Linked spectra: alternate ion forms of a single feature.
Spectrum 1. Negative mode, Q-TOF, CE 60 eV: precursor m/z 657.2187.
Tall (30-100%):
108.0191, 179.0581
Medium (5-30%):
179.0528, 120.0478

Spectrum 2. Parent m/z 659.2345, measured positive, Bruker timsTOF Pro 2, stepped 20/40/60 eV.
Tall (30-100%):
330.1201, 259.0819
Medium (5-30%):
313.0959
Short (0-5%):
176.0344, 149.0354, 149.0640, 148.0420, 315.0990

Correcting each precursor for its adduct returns 329.1130 from 657.2187 as [2M-H]-; 329.1136 from 659.2345 as [2M+H]+.
{"formula": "C15H15N5O4", "fragments": "from the [2M+H]+ precursor, 330.1201 C15H16N5O4+", "smiles": "NC(=O)CCn1ccc(NC(=O)Cn2c(=O)oc3ccccc32)n1"}
